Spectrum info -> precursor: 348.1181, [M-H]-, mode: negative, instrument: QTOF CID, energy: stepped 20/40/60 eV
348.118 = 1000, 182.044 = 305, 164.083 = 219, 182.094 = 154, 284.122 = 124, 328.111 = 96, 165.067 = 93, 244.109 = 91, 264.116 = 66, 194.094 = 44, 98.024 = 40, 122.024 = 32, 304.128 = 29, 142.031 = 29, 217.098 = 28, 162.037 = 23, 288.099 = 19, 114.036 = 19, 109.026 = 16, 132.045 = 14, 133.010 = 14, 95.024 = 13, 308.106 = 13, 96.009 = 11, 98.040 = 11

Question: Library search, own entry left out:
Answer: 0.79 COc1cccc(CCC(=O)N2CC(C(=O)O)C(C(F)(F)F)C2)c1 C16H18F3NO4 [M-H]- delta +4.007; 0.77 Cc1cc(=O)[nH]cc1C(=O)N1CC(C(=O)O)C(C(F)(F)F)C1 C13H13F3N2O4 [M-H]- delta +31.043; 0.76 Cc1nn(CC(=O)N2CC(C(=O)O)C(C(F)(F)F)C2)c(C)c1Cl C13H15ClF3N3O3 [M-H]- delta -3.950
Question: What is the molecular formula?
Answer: C14H18F3N3O4
Question: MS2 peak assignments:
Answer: 182.094 C8H12N3O2-; 182.044 C6H7F3NO2-; 164.083 C8H10N3O-
Question: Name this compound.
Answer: (3S,4S)-1-{3-[3-(propan-2-yl)-1,2,4-oxadiazol-5-yl]propanoyl}-4-(trifluoromethyl)pyrrolidine-3-carboxylic acid
Question: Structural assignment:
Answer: CC(C)c1noc(CCC(=O)N2CC(C(=O)O)C(C(F)(F)F)C2)n1
